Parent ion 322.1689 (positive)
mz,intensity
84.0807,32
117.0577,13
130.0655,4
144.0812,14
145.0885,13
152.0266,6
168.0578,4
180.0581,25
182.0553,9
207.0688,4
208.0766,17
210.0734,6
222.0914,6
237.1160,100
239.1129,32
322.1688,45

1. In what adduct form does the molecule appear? [M+H]+
2. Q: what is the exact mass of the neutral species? 321.1608
3. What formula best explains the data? C17H24ClN3O
4. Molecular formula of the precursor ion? C17H25ClN3O+
5. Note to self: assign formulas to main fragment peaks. 237.1160 C13H18ClN2+, 180.0581 C10H11ClN+, 84.0807 C5H10N+
6. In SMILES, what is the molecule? Cc1ccc(Cl)cc1N1CCN(C(C)C(=O)NC2CC2)CC1
7. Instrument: Bruker timsTOF Pro 2
8. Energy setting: 20/40/60 eV combined
9. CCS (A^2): 184.4
